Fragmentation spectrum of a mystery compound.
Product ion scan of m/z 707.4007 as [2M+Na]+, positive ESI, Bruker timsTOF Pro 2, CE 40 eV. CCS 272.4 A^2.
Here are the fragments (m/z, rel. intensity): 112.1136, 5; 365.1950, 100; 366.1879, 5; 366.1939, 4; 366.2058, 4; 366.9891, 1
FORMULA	C19H26N4O2
SMILES	[nH]1nc(-c2ccccc2OC)cc1C(=O)N(C)CC1(N(C)C)CCC1
NAME	N-{[1-(dimethylamino)cyclobutyl]methyl}-3-(2-methoxyphenyl)-N-methyl-1H-pyrazole-5-carboxamide
